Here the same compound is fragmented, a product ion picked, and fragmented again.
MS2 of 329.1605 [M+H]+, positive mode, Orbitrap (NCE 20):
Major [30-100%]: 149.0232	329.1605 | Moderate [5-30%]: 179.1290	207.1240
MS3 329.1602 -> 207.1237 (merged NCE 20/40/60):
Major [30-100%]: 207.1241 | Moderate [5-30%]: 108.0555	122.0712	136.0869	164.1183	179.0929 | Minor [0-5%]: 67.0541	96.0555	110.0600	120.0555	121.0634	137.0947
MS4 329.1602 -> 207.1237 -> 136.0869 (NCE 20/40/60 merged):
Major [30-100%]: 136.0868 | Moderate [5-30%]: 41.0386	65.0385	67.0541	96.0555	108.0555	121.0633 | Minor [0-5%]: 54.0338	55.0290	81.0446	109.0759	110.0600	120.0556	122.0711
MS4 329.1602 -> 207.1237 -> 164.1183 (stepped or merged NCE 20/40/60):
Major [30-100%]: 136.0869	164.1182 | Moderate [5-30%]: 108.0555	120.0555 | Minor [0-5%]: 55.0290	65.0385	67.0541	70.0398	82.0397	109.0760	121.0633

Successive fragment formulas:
C17H21N4O3+ -(C7H6O2)-> C10H15N4O+ -(C3H5NO)-> C7H10N3+
C17H21N4O3+ -(C7H6O2)-> C10H15N4O+ -(CHNO)-> C9H14N3+
{"formula": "C17H20N4O3", "smiles": "CCn1cnnc1C1CCN(C(=O)c2ccc3c(c2)OCO3)CC1"}
